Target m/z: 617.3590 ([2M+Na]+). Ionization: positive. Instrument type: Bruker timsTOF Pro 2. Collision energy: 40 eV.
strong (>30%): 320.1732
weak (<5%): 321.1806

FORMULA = C18H23N3O
